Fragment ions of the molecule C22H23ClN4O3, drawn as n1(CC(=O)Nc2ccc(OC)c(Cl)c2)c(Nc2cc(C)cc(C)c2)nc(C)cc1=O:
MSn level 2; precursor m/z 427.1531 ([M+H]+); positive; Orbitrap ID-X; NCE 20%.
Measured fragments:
mz_array = { 427.1525, 270.1235, 242.1286, 230.1287 };
intensity_array = { 1.00, 0.88, 0.05, 0.42 };
